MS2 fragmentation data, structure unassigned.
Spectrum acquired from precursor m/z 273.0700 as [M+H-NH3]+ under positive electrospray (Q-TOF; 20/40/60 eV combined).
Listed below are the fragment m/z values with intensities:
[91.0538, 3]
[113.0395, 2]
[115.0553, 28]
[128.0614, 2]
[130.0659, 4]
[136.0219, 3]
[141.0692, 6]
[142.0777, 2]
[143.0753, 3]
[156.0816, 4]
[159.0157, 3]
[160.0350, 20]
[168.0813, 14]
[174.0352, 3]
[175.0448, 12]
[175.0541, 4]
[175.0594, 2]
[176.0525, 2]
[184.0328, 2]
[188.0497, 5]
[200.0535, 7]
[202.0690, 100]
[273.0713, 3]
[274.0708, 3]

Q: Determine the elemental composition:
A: C14H15N3O2S
Q: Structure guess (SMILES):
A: CC(Nc1cccc(-c2ccsc2)c1)C(=O)NC(N)=O
